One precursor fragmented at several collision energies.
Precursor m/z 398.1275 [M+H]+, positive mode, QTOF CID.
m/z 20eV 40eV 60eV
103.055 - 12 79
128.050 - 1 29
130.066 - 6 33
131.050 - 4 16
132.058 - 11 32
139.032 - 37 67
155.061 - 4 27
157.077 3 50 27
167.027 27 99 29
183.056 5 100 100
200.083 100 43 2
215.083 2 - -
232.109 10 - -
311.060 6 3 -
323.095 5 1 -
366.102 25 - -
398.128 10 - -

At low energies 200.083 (C11H10N3O+) dominates the spectrum; 183.056 (C11H7N2O+) does so at high energies.
- Identify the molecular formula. C21H20ClN3O3
- Which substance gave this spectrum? N-(8-chloro-3,4-dihydro-2H-1-benzopyran-4-yl)-5-(methoxymethyl)-1-phenyl-1H-pyrazole-4-carboxamide
- Predicted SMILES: COCc1c(C(=O)NC2CCOc3c(Cl)cccc32)cnn1-c1ccccc1
